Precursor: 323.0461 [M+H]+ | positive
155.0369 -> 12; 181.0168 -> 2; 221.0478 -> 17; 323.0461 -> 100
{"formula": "C14H12Cl2N4O", "smiles": "Clc1ccc2oc(N3CC(Cn4cc(Cl)cn4)C3)nc2c1", "instrument": "Orbitrap ID-X", "collision_energy": "NCE 20"}
